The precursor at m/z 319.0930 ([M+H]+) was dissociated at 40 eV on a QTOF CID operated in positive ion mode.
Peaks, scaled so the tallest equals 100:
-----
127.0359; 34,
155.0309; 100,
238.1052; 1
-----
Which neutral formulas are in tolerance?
C13H16F2N2O3S (+2.4 ppm), C13H19O7P (-3.5 ppm), C11H18F3O5P (+4.2 ppm), C10H14F4N2O5 (+5.8 ppm), C10H20F2N2O3S2 (-8.2 ppm); 72 CHNOPSFCl formulas within 10 ppm
Identify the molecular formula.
C13H16F2N2O3S
Label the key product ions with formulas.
155.0309 C8H5F2O+; 127.0359 C7H5F2+
Groups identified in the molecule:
amide; sulfonamide; benzene ring; piperidine
Structure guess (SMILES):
NS(=O)(=O)C1CCCN(C(=O)c2ccc(C(F)F)cc2)C1
